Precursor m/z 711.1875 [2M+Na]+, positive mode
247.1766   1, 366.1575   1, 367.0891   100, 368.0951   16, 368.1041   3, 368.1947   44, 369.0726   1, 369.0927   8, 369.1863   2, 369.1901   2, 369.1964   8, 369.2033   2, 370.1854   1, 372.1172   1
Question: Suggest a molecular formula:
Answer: C18H17FN2O2S
Question: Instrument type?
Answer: Bruker timsTOF Pro 2
Question: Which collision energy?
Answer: 40 eV
Question: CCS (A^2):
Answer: 268.5
